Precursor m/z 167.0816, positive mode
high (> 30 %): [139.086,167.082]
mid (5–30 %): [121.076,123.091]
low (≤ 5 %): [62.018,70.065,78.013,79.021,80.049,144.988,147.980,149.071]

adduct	[M+H]+
formula	C8H10N2O2
precursor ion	C8H11N2O2+
rdbe	5
smiles	Cc1nc(C)c(C(=O)O)nc1C
instrument	Orbitrap ID-X
collision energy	NCE 15
